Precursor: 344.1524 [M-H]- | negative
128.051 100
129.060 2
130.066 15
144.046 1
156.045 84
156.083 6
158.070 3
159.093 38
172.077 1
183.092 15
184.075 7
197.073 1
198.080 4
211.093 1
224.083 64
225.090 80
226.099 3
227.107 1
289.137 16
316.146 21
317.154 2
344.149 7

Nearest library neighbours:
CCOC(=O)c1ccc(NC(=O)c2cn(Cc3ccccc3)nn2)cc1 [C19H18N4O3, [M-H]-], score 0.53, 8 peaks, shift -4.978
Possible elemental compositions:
C20H19N5O (+2.1 ppm), C10H25F2N7S2 (+4.6 ppm), C12H26ClF2N5S (+9.1 ppm); 48 CHNOPSFCl formulas within 10 ppm
Best-fit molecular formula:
C20H19N5O
Determine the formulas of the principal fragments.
225.090 C13H11N3O-; 224.083 C13H10N3O-; 159.093 C10H11N2-; 156.045 C10H6NO-; 128.051 C9H6N-
The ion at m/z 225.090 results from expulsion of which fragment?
C7H7N2
Elucidated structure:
CC(C)(C#N)c1ccc(NC(=O)c2cn(Cc3ccccc3)nn2)cc1
Instrument:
Bruker timsTOF Pro 2
Energy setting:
20 eV
Collision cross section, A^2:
202.0
